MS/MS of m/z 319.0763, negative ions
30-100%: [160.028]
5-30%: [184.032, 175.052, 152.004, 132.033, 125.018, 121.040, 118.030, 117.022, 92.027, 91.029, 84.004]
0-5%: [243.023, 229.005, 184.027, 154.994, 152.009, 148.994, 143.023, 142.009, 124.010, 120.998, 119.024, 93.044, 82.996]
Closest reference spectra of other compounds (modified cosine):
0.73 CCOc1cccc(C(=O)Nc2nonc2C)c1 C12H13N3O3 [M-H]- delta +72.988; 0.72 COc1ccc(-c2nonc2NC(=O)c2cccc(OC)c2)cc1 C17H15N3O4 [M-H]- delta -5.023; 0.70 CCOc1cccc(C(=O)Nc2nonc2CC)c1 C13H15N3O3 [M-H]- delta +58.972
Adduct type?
[M-H]-
What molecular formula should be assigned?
C15H16N2O4S
Main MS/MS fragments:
125.018 C5H5N2S-, 118.030 C7H4NO-, 117.022 C7H3NO-, 92.027 C6H4O-
DBE:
9
Resolved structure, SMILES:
c1(C(=O)Nc2nc(CC)c(C(=O)OC)s2)cccc(OC)c1
Which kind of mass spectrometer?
Bruker timsTOF Pro 2
Collision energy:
60 eV
CCS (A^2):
180.3
